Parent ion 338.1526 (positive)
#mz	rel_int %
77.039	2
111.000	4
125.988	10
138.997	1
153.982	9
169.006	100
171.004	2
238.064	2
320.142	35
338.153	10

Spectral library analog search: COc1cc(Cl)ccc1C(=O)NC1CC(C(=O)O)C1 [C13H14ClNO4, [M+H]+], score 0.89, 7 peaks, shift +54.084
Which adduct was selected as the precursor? [M+H]+
Monoisotopic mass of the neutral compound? 337.1445
Formulas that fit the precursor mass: C10H22F3N3O6 (-2.2 ppm), C18H24ClNO3 (+2.5 ppm), C12H23N3O8 (-9.5 ppm); 49 CHNOPSFCl formulas within 10 ppm
Formula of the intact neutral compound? C18H24ClNO3
Fragment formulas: 320.142 C18H23ClNO2+; 169.006 C8H6ClO2+; 153.982 C7H3ClO2+; 125.988 C6H3ClO+; 111.000 C6H4Cl+
What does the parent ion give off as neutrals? H2O (water) to 320.142
Unsaturation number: 7
Q: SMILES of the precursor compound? COc1cccc(Cl)c1C(=O)N1CCCC1C1CCCCC1O
Identity: 2-[1-(2-chloro-6-methoxybenzoyl)pyrrolidin-2-yl]cyclohexan-1-ol
Instrument: Bruker timsTOF Pro 2
Energy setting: stepped 20/40/60 eV
CCS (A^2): 172.8
